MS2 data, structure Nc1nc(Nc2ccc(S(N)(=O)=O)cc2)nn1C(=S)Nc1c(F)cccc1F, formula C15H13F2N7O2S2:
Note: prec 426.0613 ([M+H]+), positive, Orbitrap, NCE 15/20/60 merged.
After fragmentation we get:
productMz = np.array([255.066, 238.039, 190.073, 175.085, 174.078, 133.063, 132.056, 105.044])
h = np.array([100, 3, 10, 62, 43, 4, 29, 2])
ion = ["C8H11N6O2S+", "C8H8N5O2S+", "", "", "C8H8N5+", "", "", ""]
